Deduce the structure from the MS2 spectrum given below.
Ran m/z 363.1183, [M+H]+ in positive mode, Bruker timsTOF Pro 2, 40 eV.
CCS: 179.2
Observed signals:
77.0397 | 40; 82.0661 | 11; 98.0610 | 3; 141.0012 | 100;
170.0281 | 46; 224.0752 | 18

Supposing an [M+H]+ ion, M works out to 363.1183 - 1.0073 = 362.1110 Da.
Elemental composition C18H19FN2O3S (+2.7 ppm, RDBE 10), picked from 116 formulas within 10 ppm.
Peak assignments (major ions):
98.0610 C5H8NO+, loss of C13H12FNO2S
82.0661 C5H8N+, loss of C13H12FNO3S
Portions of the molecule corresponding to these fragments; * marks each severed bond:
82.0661 *C1CCN(*)CC1
With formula C18H19FN2O3S, the structure that explains the spectrum is O=C(Nc1ccccc1F)C1CCN(S(=O)(=O)c2ccccc2)CC1.
